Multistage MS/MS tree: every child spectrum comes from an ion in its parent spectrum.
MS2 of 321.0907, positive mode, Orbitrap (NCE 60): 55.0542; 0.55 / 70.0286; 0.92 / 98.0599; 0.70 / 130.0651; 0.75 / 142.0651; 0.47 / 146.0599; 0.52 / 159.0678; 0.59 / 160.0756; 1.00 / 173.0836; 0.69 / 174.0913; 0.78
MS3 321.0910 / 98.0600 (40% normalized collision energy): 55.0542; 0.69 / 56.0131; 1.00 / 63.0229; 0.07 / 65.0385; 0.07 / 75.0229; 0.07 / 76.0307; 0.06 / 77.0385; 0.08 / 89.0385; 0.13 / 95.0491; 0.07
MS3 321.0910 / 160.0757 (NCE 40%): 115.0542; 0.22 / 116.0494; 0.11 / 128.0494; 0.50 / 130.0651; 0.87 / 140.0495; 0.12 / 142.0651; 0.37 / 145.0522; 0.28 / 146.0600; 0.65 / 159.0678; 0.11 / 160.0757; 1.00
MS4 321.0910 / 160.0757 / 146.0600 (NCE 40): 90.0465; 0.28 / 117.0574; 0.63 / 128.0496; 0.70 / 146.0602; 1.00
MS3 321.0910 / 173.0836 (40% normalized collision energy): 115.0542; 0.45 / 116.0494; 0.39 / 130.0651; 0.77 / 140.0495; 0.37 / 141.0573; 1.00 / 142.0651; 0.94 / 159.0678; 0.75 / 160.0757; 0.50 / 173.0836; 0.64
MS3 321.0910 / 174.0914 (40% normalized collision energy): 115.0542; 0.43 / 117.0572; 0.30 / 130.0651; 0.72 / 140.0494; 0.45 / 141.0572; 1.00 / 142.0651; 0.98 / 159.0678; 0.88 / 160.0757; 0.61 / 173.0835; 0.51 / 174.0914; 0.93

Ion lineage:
C15H17N2O4S+, minus C10H9NO3S gives C5H8NO+
C15H17N2O4S+, minus C5H7NO3S gives C10H10NO+, minus CH2 gives C9H8NO+
{"adduct": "[M+H]+", "formula": "C15H16N2O4S", "smiles": "c1(C(=O)N2CCS(=O)(=O)CC2)cc(OC)nc2ccccc12"}
